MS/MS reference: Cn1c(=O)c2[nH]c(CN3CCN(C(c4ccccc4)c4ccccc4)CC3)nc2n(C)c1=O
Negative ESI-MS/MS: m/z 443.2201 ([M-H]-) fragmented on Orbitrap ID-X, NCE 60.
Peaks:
big peaks:
192.0643
mid-size peaks:
177.0410; 232.0829
small peaks:
219.0752; 220.0829; 218.0675; 205.0721
